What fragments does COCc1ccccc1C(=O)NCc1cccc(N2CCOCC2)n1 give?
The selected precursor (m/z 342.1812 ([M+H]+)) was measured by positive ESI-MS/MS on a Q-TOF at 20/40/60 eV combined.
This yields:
```text
[91.0549,330] C7H7+
[106.0660,35] C7H8N+
[119.0507,307] C8H7O+
[120.0709,49] C7H8N2+
[132.0705,22] C8H8N2+
[133.0768,51] C8H9N2+
[134.0843,23] C8H10N2+
[147.0925,23] C9H11N2+
[149.0609,946] C9H9O2+
[177.1034,230] C10H13N2O+
[310.1556,243] C18H20N3O2+
[342.1823,1000] C19H24N3O3+
```
